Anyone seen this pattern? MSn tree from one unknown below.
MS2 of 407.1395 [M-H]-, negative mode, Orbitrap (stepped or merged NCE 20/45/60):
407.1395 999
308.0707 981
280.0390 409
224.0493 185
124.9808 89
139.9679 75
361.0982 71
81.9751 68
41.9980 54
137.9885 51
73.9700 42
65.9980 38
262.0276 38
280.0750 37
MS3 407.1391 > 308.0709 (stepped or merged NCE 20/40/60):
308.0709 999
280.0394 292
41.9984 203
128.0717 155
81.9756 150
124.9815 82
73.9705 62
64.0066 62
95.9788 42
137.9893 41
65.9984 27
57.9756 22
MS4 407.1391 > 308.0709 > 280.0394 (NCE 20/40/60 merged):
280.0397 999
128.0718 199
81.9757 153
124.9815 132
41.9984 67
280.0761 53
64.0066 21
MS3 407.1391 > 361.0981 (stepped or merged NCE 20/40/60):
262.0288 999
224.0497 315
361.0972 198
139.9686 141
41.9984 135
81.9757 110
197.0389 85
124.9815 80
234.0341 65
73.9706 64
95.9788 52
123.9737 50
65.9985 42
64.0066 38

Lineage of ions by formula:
C18H23N4O5S- -(C2H6O)-> C16H17N4O4S-
1. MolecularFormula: C18H24N4O5S
2. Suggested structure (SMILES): C(C)CCn1c(=O)[nH]c2c(C(=O)N3CCC(C(=O)OCC)CC3)snc2c1=O
